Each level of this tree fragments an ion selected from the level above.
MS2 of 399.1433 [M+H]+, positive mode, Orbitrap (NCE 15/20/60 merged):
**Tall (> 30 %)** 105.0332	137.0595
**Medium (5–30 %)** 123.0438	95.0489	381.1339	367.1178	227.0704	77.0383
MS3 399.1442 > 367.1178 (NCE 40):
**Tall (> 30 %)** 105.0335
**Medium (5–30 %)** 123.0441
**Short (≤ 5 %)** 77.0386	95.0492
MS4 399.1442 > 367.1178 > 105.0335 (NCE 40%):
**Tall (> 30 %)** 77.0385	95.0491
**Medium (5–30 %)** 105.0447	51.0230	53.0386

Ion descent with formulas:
C22H23O7+ -(CH4O)-> C21H19O6+ -(C14H14O5)-> C7H5O+
{"formula": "C22H22O7", "class": "Benzenoids > Benzene and substituted derivatives > Benzoic acids and derivatives", "smiles": "COC1C=C(COC(=O)c2ccccc2)C(O)C(OC(=O)c2ccccc2)C1O", "name": "(5-benzoyloxy-4,6-dihydroxy-3-methoxycyclohexen-1-yl)methyl benzoate"}
